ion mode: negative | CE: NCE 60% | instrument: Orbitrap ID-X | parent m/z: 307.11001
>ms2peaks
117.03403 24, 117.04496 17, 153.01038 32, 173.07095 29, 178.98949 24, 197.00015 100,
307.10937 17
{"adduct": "[M-H]-", "neutral_mass": "308.1179", "precursor_ion": "C17H20ClO3-", "fragments": "197.00015 C9H6ClO3-; 178.98949 C9H4ClO2-; 153.01038 C8H6ClO-", "formula": "C17H21ClO3", "rdbe": "7", "groups": "ester; phenol; benzene ring; aryl chloride", "smiles": "O=C(C=Cc1ccc(Cl)c(O)c1)OCCC1CCCCC1"}
